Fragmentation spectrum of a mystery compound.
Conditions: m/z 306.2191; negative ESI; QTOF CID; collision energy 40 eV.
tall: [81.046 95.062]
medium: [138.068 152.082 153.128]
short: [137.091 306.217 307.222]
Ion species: [M-H]-. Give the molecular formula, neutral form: C17H29N3O2. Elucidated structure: Cc1cc(C(=O)NCC2(O)CCC(C(C)(C)C)CC2)n(C)n1.
